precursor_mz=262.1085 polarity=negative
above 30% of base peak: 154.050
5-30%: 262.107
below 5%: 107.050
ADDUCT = [M-H]-
NEUTRAL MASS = 263.1158
CANDIDATE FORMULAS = C14H17NO4 (+0.1 ppm), C9H18ClN5O2 (+3.3 ppm), C11H18FNO5 (-4.3 ppm); 7 CHNOPSFCl formulas within 5 ppm
FORMULA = C14H17NO4
CLASS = Benzenoids > Benzene and substituted derivatives
SMILES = O=C(O)C1CCCCN1C(=O)OCc1ccccc1
NAME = (S)-1-N-Cbz-Pipecolinic acid
INSTRUMENT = Orbitrap ID-X
COLLISION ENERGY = 15% (normalized)
